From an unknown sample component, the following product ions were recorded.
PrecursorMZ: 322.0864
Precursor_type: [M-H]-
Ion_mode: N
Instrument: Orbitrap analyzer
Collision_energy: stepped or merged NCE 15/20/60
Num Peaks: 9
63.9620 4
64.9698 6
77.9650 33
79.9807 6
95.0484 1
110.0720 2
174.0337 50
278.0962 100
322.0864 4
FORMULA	C14H17N3O4S
SMILES	C(NS(=O)(=O)c1c(C)cnn1C)c1ccccc1CC(=O)O
